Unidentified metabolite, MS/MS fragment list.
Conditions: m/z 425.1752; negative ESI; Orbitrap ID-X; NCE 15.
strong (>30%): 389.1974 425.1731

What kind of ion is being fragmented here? [M+Cl]-
So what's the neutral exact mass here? 390.2056
Parent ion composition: C23H26ClN4O2-
What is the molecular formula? C23H26N4O2
Sum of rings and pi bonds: 13
Can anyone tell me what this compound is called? 3-(4-METHOXYPHENYL)-N-[4-(PIPERIDIN-1-YL)QUINAZOLIN-6-YL]PROPANAMIDE
Give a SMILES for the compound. COc1ccc(CCC(=O)Nc2ccc3ncnc(N4CCCCC4)c3c2)cc1
